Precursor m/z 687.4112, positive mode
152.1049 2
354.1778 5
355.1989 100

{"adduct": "[2M+Na]+", "formula": "C19H28N2O3", "rdbe": "7", "smiles": "O=C(NCC1CCOC1c1ccccc1)NC1CCCCC1CO", "instrument": "Bruker timsTOF Pro 2", "collision_energy": "stepped 20/40/60 eV", "ccs": "258.7"}
